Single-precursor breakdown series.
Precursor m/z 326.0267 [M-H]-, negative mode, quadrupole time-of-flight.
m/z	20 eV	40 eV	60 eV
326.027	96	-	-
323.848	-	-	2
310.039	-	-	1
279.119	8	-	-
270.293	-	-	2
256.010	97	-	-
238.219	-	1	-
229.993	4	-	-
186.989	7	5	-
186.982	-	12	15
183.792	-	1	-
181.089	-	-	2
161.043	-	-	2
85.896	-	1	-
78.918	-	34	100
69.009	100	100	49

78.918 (Br-) becomes the base peak at high energy, while 69.009 (C2HN2O-) holds that role at low energy.
- Annotated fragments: 256.010 C9H11BrN3O-; 78.918 Br-; 69.009 C2HN2O-
- What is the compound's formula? C11H14BrN5O2
- Compound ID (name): 4-bromo-N-[1-(1,2,4-oxadiazol-3-yl)ethyl]-3-(propan-2-yl)-1H-pyrazole-5-carboxamide
- In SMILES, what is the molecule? CC(C)c1n[nH]c(C(=O)NC(C)c2ncon2)c1Br
